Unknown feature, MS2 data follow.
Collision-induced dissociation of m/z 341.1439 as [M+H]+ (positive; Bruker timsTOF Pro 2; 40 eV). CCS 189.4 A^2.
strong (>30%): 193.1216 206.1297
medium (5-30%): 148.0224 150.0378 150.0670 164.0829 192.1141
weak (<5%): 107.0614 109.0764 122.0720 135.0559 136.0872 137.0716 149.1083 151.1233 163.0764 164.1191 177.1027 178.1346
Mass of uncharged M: 340.1358. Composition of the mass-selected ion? C18H21N4OS+. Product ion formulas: 206.1297 C11H16N3O+; 193.1216 C10H15N3O+; 150.0670 C7H8N3O+. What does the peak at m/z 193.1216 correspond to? C10H15N3O+. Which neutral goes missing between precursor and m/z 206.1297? C7H5NS. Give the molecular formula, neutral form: C18H20N4OS. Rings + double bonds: 11. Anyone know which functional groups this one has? tertiary amine, benzene ring, thiazole. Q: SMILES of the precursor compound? n1c(CN2CCc3nn(CCC)c(=O)cc3C2)sc2ccccc12.
